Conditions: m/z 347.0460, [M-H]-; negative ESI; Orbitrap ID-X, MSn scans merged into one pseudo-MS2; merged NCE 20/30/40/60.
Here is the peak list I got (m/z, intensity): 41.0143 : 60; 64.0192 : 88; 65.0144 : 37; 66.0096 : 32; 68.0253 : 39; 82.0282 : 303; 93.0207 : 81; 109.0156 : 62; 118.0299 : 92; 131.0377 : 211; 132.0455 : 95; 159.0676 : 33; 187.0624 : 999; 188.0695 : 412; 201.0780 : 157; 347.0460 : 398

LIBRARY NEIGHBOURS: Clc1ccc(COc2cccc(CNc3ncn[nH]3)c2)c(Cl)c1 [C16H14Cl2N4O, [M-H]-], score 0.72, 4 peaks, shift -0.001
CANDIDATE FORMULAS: C9H11Cl2FN10 (+1.0 ppm), C16H13ClF4O2 (-2.1 ppm), C16H14Cl2N4O (-3.4 ppm), C10H20O9S2 (-4.6 ppm), C12H14F5O4P (-4.9 ppm); 68 CHNOPSFCl formulas within 5 ppm
FORMULA: C16H14Cl2N4O
PRECURSOR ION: C16H13Cl2N4O-
SMILES: Clc1cccc(Cl)c1COc1cccc(CNc2ncn[nH]2)c1
